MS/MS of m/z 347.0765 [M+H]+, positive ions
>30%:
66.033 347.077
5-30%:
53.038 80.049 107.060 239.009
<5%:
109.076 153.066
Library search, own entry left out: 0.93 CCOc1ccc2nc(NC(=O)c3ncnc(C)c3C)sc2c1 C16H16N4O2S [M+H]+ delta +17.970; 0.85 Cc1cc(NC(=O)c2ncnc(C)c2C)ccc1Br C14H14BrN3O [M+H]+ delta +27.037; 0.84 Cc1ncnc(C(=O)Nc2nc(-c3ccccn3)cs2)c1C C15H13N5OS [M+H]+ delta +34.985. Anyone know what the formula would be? C16H12F2N4OS. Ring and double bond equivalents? 12. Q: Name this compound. N-[4-(2,4-Difluorophenyl)-1,3-thiazol-2-yl]-5,6-dimethylpyrimidine-4-carboxamide. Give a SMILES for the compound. Cc1ncnc(C(=O)Nc2nc(-c3ccc(F)cc3F)cs2)c1C. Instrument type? Orbitrap ID-X. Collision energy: stepped or merged NCE 15/20/45/60.
